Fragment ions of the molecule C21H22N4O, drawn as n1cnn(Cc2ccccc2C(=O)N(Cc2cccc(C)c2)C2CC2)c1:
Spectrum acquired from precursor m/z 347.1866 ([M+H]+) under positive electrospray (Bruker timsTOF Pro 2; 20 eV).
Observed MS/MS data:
    [105.0708,10] "C8H9+"
    [174.0925,8] "C11H12NO+"
    [186.0671,30] "C10H8N3O+"
    [278.1546,100] "C19H20NO+"
    [347.1875,11] "C21H23N4O+"
Ion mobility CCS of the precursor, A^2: 183.3
